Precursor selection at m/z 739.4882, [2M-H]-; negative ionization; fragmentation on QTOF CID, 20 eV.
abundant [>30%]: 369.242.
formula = C20H30N6O
fragments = 369.242 C20H29N6O-
